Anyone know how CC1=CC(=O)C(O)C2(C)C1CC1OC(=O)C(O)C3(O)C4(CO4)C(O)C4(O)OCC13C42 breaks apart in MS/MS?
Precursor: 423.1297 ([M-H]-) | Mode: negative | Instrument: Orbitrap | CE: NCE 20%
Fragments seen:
| Mass | Abundance | Annotation |
| :-: | :-: | :-: |
| 273.1136 | 68 | C16H17O4- |
| 285.1136 | 125 | C17H17O4- |
| 287.1293 | 62 | C17H19O4- |
| 297.1136 | 68 | C18H17O4- |
| 301.1087 | 571 | C17H17O5- |
| 303.1243 | 89 | C17H19O5- |
| 313.1086 | 348 | C18H17O5- |
| 315.1246 | 59 | C18H19O5- |
| 329.1037 | 99 | C18H17O6- |
| 331.1193 | 999 | C18H19O6- |
| 341.1038 | 126 | C19H17O6- |
| 343.1194 | 140 | C19H19O6- |
| 359.1145 | 52 | C19H19O7- |
| 375.1092 | 126 | C19H19O8- |
| 387.1096 | 109 | C20H19O8- |
| 423.1307 | 55 | C20H23O10- |
